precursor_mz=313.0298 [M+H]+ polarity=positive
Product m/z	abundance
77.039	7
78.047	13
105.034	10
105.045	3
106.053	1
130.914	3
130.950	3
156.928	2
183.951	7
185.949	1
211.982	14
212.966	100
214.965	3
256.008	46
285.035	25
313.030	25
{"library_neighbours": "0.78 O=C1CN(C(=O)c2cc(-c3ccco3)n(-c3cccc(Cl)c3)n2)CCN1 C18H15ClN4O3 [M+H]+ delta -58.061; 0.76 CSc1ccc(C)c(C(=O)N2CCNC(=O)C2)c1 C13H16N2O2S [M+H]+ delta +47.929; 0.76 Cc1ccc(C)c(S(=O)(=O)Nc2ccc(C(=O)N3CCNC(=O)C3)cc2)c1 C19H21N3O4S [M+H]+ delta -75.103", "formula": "C11H13BrN4O2", "fragments": "285.035 C10H14BrN4O+, 256.008 C9H11BrN3O+, 212.966 C7H6BrN2O+, 211.982 C7H7BrN3+, 183.951 C5H3BrN3+, 105.045 C6H5N2+", "smiles": "O=C1CN(C(=O)c2[nH]nc(C3CC3)c2Br)CCN1", "instrument": "Bruker timsTOF Pro 2", "collision_energy": "stepped 20/40/60 eV", "ccs": "160.8"}
